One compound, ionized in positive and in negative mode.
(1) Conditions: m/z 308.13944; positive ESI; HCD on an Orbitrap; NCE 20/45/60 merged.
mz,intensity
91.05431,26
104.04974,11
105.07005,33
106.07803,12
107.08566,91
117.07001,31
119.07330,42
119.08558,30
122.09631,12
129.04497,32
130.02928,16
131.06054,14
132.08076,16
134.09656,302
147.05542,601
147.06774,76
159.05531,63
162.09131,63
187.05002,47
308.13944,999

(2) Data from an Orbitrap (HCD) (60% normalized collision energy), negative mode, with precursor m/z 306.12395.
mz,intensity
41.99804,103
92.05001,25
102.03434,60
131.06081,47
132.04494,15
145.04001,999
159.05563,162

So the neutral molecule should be 307.1322 from 308.13944 as [M+H]+, 307.1312 from 306.12395 as [M-H]-.
1. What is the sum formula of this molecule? C18H17N3O2
2. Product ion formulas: from the [M+H]+ precursor, 162.09131 C10H12NO+, 147.06774 C9H9NO+, 147.05542 C8H7N2O+, 134.09656 C9H12N+, 107.08566 C8H11+
3. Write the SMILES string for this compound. Cc1cc(C)cc(NC(=O)Cn2cnc3ccccc3c2=O)c1
